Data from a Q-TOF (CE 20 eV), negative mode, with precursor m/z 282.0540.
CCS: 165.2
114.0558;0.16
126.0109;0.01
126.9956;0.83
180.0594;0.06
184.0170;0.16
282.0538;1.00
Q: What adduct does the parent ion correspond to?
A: [M-H]-
Q: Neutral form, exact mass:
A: 283.0611
Q: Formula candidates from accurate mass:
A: C13H14ClNO4 (+0.5 ppm), C15H5N7 (+2.2 ppm), C10H15ClFNO5 (-3.5 ppm), C8H14ClF4NO3 (+5.1 ppm), C8H14FN3O5S (-9.0 ppm); 37 CHNOPSFCl formulas within 10 ppm
Q: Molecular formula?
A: C13H14ClNO4
Q: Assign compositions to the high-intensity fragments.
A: 184.0170 C8H7ClNO2-, 180.0594 C10H11ClN-, 126.9956 C6H4ClO-, 114.0558 C5H8NO2-
Q: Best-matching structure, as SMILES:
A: O=C(O)C1CCN(C(=O)COc2ccccc2Cl)C1
